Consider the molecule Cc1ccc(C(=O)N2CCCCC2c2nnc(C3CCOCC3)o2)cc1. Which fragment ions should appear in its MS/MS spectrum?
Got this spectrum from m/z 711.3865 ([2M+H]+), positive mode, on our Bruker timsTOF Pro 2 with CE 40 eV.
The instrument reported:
m/z 119.0496 rel_int 1.00 label C8H7O+, m/z 202.1231 rel_int 0.73 label C13H16NO+, m/z 273.1233 rel_int 0.08, m/z 356.1973 rel_int 0.71 label C20H26N3O3+
